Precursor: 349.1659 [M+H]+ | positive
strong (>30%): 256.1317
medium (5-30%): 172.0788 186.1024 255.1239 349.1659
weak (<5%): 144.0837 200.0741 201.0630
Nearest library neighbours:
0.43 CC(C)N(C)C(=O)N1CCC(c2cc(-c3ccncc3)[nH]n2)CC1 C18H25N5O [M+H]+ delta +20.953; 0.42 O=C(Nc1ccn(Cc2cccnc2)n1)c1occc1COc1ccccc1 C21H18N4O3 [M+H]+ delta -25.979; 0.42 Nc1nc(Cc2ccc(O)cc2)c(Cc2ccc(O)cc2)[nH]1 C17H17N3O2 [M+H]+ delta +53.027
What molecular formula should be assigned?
C20H20N4O2
Best-matching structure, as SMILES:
CCCn1cnc2ccc(-c3noc(C(C)Oc4ccccc4)n3)cc21
Q: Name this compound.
6-[5-(1-PHENOXYETHYL)-1,2,4-OXADIAZOL-3-YL]-1-PROPYL-1H-1,3-BENZODIAZOLE
Instrument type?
Orbitrap ID-X
Energy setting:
30% (normalized)
